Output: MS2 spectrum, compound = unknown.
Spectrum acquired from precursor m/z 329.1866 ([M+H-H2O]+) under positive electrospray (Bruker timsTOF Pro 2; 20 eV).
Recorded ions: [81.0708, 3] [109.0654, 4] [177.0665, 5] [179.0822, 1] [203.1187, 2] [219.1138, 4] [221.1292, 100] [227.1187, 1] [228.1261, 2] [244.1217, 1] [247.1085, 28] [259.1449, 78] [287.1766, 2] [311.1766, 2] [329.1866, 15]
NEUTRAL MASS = 346.1893
FRAGMENTS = 259.1449 C15H19N2O2+; 247.1085 C13H15N2O3+; 221.1292 C12H17N2O2+
FORMULA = C19H26N2O4
SMILES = CN1C(=O)C(C)(C)COc2ccc(NC(=O)CC3(O)CCCC3)cc21
